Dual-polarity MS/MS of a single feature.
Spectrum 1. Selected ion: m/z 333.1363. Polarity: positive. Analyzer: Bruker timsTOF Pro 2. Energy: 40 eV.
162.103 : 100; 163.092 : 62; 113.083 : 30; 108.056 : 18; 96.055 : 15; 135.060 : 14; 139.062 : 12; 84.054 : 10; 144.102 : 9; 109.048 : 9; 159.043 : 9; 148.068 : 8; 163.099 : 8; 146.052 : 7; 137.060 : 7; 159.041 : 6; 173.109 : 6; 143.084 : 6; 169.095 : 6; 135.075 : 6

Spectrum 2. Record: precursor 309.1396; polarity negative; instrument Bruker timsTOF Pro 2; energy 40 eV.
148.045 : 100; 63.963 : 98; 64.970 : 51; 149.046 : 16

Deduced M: 310.1471 from 333.1363 as [M+Na]+; 310.1469 from 309.1396 as [M-H]-.
FORMULA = C14H22N4O2S
FRAGMENTS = from the [M-H]- precursor, 148.045 C5H10NO2S-; 64.970 HO2S-; 63.963 O2S-
SMILES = O=S(=O)(NC1CCCC1)C1CCCN(c2cnccn2)C1
